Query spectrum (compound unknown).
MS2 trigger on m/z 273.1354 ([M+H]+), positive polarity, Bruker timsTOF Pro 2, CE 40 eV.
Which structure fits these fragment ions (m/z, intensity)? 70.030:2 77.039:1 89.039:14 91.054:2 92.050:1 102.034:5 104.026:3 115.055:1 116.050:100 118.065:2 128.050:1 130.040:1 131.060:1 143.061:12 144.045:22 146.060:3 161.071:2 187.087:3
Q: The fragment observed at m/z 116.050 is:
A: C8H6N+
Q: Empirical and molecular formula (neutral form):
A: C14H16N4O2
Q: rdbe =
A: 9
Q: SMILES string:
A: CC1COCCN1C(=O)c1ccccc1-n1ccnn1
